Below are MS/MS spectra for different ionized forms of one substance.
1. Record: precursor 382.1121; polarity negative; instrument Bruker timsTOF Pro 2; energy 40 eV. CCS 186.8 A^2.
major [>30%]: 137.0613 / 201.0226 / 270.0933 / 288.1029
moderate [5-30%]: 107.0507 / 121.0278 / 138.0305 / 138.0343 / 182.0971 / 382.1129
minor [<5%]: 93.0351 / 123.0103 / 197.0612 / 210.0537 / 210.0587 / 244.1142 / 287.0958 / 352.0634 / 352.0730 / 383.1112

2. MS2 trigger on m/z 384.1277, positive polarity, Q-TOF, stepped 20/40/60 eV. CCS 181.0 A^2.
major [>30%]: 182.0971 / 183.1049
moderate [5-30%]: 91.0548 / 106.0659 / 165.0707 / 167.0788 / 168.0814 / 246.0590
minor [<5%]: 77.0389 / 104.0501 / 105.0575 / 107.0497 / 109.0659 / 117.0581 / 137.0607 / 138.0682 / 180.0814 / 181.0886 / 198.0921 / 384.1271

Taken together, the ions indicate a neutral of 383.1194 from 382.1121 as [M-H]-, 383.1204 from 384.1277 as [M+H]+.
Neutral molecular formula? C21H21NO4S. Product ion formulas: from the [M-H]- precursor, 352.0634 C19H14NO4S-; 182.0971 C13H12N-; 121.0278 C7H5O2-; 107.0507 C7H7O-. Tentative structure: COc1ccc(OC)c(S(=O)(=O)Nc2ccccc2Cc2ccccc2)c1.
